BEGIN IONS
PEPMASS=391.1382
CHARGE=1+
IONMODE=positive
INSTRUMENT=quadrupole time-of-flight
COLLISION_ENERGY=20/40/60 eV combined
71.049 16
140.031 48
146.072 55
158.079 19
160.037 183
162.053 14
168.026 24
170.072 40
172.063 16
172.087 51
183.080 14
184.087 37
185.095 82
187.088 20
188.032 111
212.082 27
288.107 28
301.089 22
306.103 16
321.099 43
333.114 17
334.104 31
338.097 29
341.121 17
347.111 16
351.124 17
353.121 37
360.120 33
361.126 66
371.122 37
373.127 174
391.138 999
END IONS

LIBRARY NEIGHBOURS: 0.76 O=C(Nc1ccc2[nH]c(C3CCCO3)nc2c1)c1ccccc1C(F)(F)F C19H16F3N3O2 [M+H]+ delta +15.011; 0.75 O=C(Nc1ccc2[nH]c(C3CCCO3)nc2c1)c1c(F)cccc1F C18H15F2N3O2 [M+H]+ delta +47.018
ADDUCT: [M+H]+
FORMULA: C19H17F3N4O2
RDBE: 12
SMILES: Cc1ncc(C(F)(F)F)cc1C(=O)Nc1ccc2[nH]c(C3CCCO3)nc2c1
